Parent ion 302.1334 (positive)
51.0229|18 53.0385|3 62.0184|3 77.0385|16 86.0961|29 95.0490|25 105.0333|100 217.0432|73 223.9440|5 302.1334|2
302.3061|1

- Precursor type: [M+H]+
- Elemental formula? C16H19N3OS
- formula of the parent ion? C16H20N3OS+
- SMILES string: O=C(Nc1ncc(CN2CCCCC2)s1)c1ccccc1
- Common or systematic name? N-[5-(piperidin-1-ylmethyl)-1,3-thiazol-2-yl]benzamide
- Instrument: Orbitrap ID-X, MSn scans merged into one pseudo-MS2
- Which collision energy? NCE 15/20/40/60 merged
